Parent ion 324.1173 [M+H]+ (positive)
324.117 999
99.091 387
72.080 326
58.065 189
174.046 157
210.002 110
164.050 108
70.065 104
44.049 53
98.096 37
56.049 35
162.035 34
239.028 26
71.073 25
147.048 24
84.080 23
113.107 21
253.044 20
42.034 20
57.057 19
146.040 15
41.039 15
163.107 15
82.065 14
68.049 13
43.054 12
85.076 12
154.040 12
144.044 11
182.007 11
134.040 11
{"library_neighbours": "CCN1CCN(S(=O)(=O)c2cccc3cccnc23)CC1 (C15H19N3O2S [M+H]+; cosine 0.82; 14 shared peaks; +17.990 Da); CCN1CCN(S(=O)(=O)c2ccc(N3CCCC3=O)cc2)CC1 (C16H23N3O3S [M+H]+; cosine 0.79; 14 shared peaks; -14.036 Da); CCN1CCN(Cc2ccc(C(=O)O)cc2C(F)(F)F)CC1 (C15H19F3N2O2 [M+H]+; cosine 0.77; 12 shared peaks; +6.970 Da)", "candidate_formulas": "C15H18FN3O2S (-1.1 ppm), C17H19ClFNO2 (+3.7 ppm), C16H19FNO3P (+4.2 ppm); 29 CHNOPSFCl formulas within 5 ppm", "formula": "C15H18FN3O2S", "rdbe": "8", "groups": "secondary amine; sulfonamide; benzene ring; pyridine; aryl fluoride", "smiles": "c12c(F)cncc1cccc2S(=O)(=O)N1CCCNCC1C", "name": "Ripasudil", "instrument": "Orbitrap ID-X", "collision_energy": "NCE 20/45/60 merged"}
